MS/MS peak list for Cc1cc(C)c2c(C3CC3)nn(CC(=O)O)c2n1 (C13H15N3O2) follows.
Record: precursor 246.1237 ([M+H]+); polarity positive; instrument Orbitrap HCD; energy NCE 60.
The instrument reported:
131.060 129
131.073 156
133.076 192
149.071 163
158.084 117
160.087 999
173.107 265
200.118 135
